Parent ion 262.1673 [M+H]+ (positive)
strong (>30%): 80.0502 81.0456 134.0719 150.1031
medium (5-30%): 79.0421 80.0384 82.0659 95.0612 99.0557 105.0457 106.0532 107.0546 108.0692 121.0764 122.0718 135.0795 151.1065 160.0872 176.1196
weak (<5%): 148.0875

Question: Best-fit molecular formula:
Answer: C13H19N5O
Question: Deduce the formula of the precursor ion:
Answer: C13H20N5O+
Question: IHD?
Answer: 7
Question: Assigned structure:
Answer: CC(C)c1nccc(N2CC(N3CCNC3=O)C2)n1
Question: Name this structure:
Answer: 1-{1-[2-(propan-2-yl)pyrimidin-4-yl]azetidin-3-yl}imidazolidin-2-one
Question: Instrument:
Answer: Bruker timsTOF Pro 2
Question: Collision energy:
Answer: 60 eV
